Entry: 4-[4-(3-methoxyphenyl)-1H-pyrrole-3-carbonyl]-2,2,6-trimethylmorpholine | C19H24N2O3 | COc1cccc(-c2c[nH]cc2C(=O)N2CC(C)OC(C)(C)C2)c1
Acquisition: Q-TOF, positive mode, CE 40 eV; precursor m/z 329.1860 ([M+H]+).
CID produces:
>30% at m/z 200.0711 [C12H10NO2+].
5-30% at m/z 172.0761 [C11H10NO+] 185.0476 [C11H7NO2+].
<5% at m/z 112.1125 [C7H14N+] 130.1230 [C7H16NO+] 145.0649 157.0523 [C10H7NO+].
Ion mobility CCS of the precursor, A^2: 180.1
